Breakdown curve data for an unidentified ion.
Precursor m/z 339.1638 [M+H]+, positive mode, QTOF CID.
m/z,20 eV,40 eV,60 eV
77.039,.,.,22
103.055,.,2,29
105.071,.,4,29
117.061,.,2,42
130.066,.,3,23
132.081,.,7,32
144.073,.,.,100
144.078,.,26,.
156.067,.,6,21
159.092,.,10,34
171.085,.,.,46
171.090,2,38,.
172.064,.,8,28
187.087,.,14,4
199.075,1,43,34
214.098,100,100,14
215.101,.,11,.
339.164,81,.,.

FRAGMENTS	171.090 C11H11N2+, 156.067 C10H8N2+
FORMULA	C16H20F2N4O2
SMILES	Cc1ccc(-n2cc(NC(=O)N(CCO)CC(F)F)cn2)c(C)c1
NAME	3-(2,2-difluoroethyl)-1-[1-(2,4-dimethylphenyl)-1H-pyrazol-4-yl]-3-(2-hydroxyethyl)urea
